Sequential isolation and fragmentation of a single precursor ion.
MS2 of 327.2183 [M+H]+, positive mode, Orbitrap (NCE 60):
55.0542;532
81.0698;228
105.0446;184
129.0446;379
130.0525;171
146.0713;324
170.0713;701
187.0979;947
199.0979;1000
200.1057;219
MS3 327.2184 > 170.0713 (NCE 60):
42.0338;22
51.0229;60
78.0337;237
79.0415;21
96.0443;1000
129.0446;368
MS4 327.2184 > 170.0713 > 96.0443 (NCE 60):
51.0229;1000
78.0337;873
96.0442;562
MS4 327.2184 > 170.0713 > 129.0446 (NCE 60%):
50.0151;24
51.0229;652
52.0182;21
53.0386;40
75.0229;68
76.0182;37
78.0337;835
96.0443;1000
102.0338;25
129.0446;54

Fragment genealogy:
C19H27N4O+ -(C9H19NO)-> C10H8N3+ -(C2H3N)-> C8H5N2+
What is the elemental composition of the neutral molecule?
C19H26N4O
In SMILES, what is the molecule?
Cc1nc(NCCC2CC(C)OC(C)C2)cc(-c2ccccn2)n1
